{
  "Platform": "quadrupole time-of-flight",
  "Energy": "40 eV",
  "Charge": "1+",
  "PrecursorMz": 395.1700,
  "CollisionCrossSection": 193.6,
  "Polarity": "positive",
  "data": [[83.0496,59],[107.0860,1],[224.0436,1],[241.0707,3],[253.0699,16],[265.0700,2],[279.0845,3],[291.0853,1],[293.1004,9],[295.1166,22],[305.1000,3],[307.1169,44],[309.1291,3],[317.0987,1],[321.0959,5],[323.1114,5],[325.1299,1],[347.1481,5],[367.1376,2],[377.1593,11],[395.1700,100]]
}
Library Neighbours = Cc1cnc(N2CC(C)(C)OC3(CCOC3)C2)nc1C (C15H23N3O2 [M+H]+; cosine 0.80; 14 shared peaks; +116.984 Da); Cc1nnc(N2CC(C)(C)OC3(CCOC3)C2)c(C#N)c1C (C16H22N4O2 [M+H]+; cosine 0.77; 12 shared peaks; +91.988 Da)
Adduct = [M+H]+
Neutral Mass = 394.1617
Candidate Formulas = C19H21F3N4O2 (+2.7 ppm), C21H27FO4S (+3.3 ppm), C17H26N6OS2 (+4.5 ppm), C9H25F3N10S2 (-7.6 ppm); 123 CHNOPSFCl formulas within 10 ppm
Formula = C19H21F3N4O2
Fragments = 377.1593 C19H20F3N4O+; 307.1169 C15H14F3N4+; 295.1166 C14H14F3N4+; 253.0699 C11H8F3N4+; 83.0496 C5H7O+
Neutral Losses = H2O (water) to 377.1593
Rdbe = 10
Smiles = CC1(C)CN(c2cc(C(F)(F)F)nc(-c3cccnc3)n2)CC2(CCOC2)O1
Name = 7,7-dimethyl-9-[2-(pyridin-3-yl)-6-(trifluoromethyl)pyrimidin-4-yl]-2,6-dioxa-9-azaspiro[4.5]decane
